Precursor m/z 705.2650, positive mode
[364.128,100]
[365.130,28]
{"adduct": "[2M+Na]+", "formula": "C18H19N3O4", "instrument": "Bruker timsTOF Pro 2", "collision_energy": "20 eV", "ccs": "262.7"}
